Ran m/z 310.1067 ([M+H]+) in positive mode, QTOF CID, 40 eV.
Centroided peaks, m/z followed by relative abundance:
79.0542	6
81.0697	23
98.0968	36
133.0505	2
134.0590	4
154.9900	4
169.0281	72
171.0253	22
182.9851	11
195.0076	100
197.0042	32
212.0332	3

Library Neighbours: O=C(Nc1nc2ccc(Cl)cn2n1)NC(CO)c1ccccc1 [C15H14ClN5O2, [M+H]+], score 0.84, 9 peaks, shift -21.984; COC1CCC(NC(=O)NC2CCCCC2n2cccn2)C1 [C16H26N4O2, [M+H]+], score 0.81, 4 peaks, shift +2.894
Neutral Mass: 309.0993
Formula: C13H16ClN5O2
Fragments: 212.0332 C7H7ClN5O+; 195.0076 C7H4ClN4O+; 98.0968 C6H12N+; 81.0697 C6H9+; 79.0542 C6H7+
Smiles: O=C(Nc1nc2ccc(Cl)cn2n1)NC1CCCCC1O
